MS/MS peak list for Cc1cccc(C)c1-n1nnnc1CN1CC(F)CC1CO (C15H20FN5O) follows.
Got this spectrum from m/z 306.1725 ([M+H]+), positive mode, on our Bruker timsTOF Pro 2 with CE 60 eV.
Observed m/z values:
idx	Peak m/z	Rel. Int. [%]	Annotation
1	82.067	23	C5H8N+
2	83.051	6	C5H7O+
3	84.082	12	C5H10N+
4	88.056	15	C4H7FN+
5	94.067	7
6	102.070	10	C5H9FN+
7	103.056	13	C5H8FO+
8	132.082	100	C6H11FNO+
